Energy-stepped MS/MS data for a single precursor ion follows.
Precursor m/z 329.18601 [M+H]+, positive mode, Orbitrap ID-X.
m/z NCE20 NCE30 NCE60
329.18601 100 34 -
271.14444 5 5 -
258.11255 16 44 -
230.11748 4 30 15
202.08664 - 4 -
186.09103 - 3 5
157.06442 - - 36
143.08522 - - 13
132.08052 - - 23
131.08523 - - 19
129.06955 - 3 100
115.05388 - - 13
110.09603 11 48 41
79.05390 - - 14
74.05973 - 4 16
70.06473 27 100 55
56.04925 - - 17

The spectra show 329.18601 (C19H25N2O3+) as the strongest signal at low energy, with 129.06955 (C10H9+) taking its place at high energy.
Q: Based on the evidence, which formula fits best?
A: C19H24N2O3
Q: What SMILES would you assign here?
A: CN(CC(O)CN1C(=O)CC2(CCc3ccccc32)C1=O)C1CC1
